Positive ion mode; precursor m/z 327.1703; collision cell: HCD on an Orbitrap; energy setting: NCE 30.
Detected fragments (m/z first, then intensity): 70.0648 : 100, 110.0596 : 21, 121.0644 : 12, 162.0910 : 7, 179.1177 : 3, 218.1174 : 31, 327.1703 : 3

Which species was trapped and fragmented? [M+H]+
Top-ranked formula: C19H22N2O3
Any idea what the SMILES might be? COc1ccc(CC(=O)N2CCC(Oc3ccc(C)cn3)C2)cc1
